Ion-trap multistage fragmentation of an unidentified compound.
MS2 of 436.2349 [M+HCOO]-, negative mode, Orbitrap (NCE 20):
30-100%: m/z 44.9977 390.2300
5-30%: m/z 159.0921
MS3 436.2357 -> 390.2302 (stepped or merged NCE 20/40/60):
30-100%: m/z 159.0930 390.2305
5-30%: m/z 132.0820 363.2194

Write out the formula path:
C24H30N5O3- -(CH2O2)-> C23H28N5O-
1. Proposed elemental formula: C23H29N5O
2. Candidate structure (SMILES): CC(C)(C#N)c1ccc(NC(=O)NC2CCCc3cn(C4CCCC4)nc32)cc1
